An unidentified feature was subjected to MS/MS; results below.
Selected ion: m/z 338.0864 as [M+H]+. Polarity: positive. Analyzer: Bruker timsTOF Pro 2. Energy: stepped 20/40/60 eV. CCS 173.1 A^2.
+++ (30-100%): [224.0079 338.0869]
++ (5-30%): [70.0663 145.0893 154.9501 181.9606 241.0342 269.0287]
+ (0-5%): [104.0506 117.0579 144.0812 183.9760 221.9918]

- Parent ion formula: C15H21BrN3O+
- Dominant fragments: 269.0287 C11H14BrN2O+, 241.0342 C10H14BrN2+, 224.0079 C10H11BrN+, 221.9918 C10H9BrN+, 181.9606 C7H5BrN+, 154.9501 C6H4Br+, 145.0893 C10H11N+, 70.0663 C4H8N+
- Neutral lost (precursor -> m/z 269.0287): C4H7N
- Peaks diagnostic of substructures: 70.0663 = pyrrolinium (proline/pyrrolidine immonium)
- Assigned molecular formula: C15H20BrN3O
- What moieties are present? amide, secondary amine, aniline nitrogen, benzene ring, pyrrolidine, aryl bromide
- Propose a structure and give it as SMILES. O=C(NC1CCN(c2ccccc2Br)C1)C1CCCN1
